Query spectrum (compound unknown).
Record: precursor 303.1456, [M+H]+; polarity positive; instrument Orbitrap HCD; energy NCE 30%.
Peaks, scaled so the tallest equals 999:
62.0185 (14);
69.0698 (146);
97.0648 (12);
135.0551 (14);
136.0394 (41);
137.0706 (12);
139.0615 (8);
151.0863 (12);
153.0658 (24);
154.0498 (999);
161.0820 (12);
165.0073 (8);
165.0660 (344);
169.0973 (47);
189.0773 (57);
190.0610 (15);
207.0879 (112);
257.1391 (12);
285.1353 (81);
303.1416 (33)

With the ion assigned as [M+H]+, the free molecule has mass 303.1456 - 1.0073 = 302.1383.
Neutral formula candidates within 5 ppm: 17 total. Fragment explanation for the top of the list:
C7H20ClFN8O2 +0.5 ppm, 87%
C15H18N4O3 +1.4 ppm, 99%
C10H21F3N4OS -1.6 ppm, 69%
C12H19FN4O4 -2.3 ppm, 88%
C13H23N2O4P -4.0 ppm, 88%
C12H19FN4O4 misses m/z 257.1391; C15H18N4O3 gets it as C14H17N4O+.
Record: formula C15H18N4O3; mass accuracy +1.4 ppm; RDBE 9; chosen by fragment support.
With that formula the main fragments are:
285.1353 C15H17N4O2+, loss of water (H2O)
207.0879 C9H11N4O2+, loss of C6H8O
189.0773 C9H9N4O+, loss of C6H10O2
165.0660 C8H9N2O2+, loss of C7H10N2O
136.0394 C7H6NO2+, loss of C8H13N3O
69.0698 C5H9+, loss of C10H10N4O3
Fragment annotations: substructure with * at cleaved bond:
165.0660 *CNC(=O)c1coc(C2CC2)n1
136.0394 *C(=O)c1coc(C2CC2)n1
69.0698 *C1CCCC1
The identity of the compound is O=C(NCc1noc(C2CCCC2)n1)c1coc(C2CC2)n1, formula C15H18N4O3.
